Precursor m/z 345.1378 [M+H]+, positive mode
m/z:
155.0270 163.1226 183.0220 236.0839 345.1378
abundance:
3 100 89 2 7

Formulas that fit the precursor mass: C17H20N4O2S (-0.5 ppm), C12H23F2N2O5P (-2.2 ppm), C10H20N10S2 (-2.5 ppm), C14H18F2N4O4 (+2.7 ppm); 33 CHNOPSFCl formulas within 5 ppm. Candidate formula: C17H20N4O2S. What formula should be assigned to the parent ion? C17H21N4O2S+. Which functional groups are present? amide; aniline nitrogen; thioether; benzene ring; piperazine; pyrimidine. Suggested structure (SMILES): S(CC(=O)N1CCN(c2ccccc2)CC1)c1nc(=O)cc(C)[nH]1. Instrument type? Orbitrap ID-X. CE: 20% (normalized).
